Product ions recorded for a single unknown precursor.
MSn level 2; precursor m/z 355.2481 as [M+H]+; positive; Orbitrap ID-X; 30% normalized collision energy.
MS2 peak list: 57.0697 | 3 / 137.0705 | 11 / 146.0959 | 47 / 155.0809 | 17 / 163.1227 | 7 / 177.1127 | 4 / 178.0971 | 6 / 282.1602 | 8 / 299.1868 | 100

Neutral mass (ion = [M+H]+): 355.2481 - 1.0073 = 354.2408 Da.
Filtering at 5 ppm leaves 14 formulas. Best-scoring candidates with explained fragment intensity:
C13H34N6O3S -1.4 ppm, 54%
C21H30N4O -3.2 ppm, 92%
C13H32ClFN8 -4.0 ppm, 71%
Formula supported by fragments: C21H30N4O, -3.2 ppm, RDBE 9.
Breaking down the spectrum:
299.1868 C17H23N4O+, loss of butene (C4H8)
282.1602 C17H20N3O+, loss of C4H11N
163.1227 C10H15N2+, loss of C11H16N2O
146.0959 C10H12N+, loss of C11H19N3O
137.0705 C7H9N2O+, loss of C14H22N2
Matched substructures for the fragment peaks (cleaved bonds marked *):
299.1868 *n1nc(C(=O)N2CC(N)C(c3ccccc3)C2)cc1C(C)C
282.1602 *C1CN(C(=O)c2cc(C(C)C)n(*)n2)CC1c1ccccc1
137.0705 *C(=O)c1cc(C(C)C)n(*)n1
Which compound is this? (3S,4R)-1-[1-tert-butyl-5-(propan-2-yl)-1H-pyrazole-3-carbonyl]-4-phenylpyrrolidin-3-amine, C21H30N4O, SMILES CC(C)c1cc(C(=O)N2CC(N)C(c3ccccc3)C2)nn1C(C)(C)C.
